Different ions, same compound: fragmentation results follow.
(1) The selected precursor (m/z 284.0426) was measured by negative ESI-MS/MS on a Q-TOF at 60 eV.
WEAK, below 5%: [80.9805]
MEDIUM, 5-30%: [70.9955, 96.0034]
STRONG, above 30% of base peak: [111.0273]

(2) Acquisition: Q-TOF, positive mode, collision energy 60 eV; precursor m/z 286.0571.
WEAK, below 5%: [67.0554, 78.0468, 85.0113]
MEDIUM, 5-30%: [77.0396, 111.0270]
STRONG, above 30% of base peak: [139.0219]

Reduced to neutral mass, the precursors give 285.0499 from 284.0426 as [M-H]-, 285.0498 from 286.0571 as [M+H]+.
Question: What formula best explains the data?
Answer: C12H15NO3S2
Question: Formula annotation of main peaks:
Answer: from the [M+H]+ precursor, 139.0219 C7H7OS+, 111.0270 C6H7S+
Question: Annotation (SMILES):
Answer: Cc1cc(C(=O)NC2(C(=O)O)CCSC2)sc1C
